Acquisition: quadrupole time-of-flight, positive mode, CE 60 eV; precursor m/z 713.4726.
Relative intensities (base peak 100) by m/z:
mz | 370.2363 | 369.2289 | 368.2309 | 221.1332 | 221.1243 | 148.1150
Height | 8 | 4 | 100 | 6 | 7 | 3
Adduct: [2M+Na]+
Neutral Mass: 345.2416
Formula: C20H31N3O2
Precursor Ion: C40H62N6NaO4+
Smiles: CCCNc1ccc(CNC(=O)N2CCOC3(CCCCC3)C2)cc1
